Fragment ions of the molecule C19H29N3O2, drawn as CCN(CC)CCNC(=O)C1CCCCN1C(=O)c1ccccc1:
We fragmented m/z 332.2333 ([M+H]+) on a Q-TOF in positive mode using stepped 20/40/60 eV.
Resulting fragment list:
[77.039, 22] (C6H5+)|[100.112, 7] (C6H14N+)|[105.034, 100] (C7H5O+)|
[141.103, 4] (C7H13N2O+)|[183.150, 10] (C10H19N2O+)|[188.108, 29] (C12H14NO+)|
[216.103, 26] (C13H14NO2+)|[259.145, 3] (C15H19N2O2+)|[332.234, 38] (C19H30N3O2+)
CCS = 177.8
